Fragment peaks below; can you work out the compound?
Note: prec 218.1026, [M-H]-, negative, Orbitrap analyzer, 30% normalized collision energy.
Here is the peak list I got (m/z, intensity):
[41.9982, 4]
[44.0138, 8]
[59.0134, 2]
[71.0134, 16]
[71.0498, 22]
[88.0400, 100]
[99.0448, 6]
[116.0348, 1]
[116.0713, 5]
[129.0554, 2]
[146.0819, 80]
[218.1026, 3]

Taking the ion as [M-H]-, the neutral mass is 218.1026 + 1.0073 = 219.1099 Da.
Formula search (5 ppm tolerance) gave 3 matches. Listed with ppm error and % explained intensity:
C10H18FNOS +2.6 ppm, 14%
C9H17NO5 -3.6 ppm, 100%
C5H13F4N5 -3.8 ppm, 0%
The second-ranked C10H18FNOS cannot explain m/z 88.0400, whereas C9H17NO5 assigns it as C3H6NO2-.
Formula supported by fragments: C9H17NO5, -3.6 ppm, RDBE 2.
How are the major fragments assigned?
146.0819 C6H12NO3-, loss of C3H4O2
116.0713 C5H10NO2-, loss of C4H6O3
99.0448 C5H7O2-, loss of C4H9NO3
88.0400 C3H6NO2-, loss of C6H10O3
71.0498 C4H7O-, loss of C5H9NO4
71.0134 C3H3O2-, loss of C6H13NO3
44.0138 CH2NO-, loss of C8H14O4
41.9982 CNO-, loss of C8H16O4; cyanate
Substructures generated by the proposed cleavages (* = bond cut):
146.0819 *NC(=O)C(O)C(C)(C)CO
116.0713 *NC(=O)C(O)C(*)(C)C
99.0448 *C(=O)C(O)C(*)(C)C
88.0400 *NCCC(=O)O
Which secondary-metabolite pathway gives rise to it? Amino acids and Peptides / Small peptides / Dipeptides
Conclusion: pantothenic acid, C9H17NO5, CC(C)(CO)C(O)C(=O)NCCC(=O)O.
